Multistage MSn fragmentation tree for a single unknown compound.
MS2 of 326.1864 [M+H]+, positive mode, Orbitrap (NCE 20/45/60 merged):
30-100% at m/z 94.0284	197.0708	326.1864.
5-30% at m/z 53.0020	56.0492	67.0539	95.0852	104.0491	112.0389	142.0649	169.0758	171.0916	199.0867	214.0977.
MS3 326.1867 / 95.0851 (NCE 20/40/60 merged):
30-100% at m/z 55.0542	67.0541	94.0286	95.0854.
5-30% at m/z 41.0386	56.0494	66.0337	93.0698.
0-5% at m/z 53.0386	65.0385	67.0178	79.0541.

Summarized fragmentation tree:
C19H24N3O2+, minus C12H13N3O2 gives C7H11+
Q: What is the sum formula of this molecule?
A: C19H23N3O2
Q: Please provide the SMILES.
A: Cc1nc(-c2ccccc2)ncc1C(=O)NC1CCC(CO)CC1
